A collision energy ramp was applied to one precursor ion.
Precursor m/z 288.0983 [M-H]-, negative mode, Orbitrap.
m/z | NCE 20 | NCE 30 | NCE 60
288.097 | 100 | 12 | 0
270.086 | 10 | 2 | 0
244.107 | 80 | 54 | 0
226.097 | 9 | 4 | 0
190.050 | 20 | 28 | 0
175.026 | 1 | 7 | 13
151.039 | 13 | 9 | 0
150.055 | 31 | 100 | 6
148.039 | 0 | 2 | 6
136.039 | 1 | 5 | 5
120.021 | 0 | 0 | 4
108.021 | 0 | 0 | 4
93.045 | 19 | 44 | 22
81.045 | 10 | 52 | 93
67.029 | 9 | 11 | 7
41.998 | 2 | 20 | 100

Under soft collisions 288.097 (C14H14N3O4-) leads; under hard collisions 41.998 (CNO-) leads.
Q: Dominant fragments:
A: 270.086 C14H12N3O3-; 244.107 C13H14N3O2-; 190.050 C10H8NO3-; 175.026 C9H5NO3-; 150.055 C8H8NO2-; 93.045 C5H5N2-; 81.045 C4H5N2-; 67.029 C3H3N2-
Q: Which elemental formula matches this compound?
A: C14H15N3O4
Q: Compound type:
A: Organic acids and derivatives > Carboxylic acids and derivatives > Amino acids, peptides, and analogues
Q: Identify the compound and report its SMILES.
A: COc1ccc(C(=O)NC(Cc2cnc[nH]2)C(=O)O)cc1
